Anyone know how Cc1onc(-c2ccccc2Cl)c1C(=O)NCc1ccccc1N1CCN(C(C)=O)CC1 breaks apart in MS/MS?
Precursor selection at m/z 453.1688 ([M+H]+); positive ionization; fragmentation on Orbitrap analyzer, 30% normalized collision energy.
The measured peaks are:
strong (>30%): 174.115 [C11H14N2+] 205.134 [C12H17N2O+] 217.134 [C13H17N2O+]
medium (5-30%): 162.091 163.123 [C10H15N2+] 175.123 [C11H15N2+] 178.005 [C9H5ClNO+] 220.016 [C11H7ClNO2+]
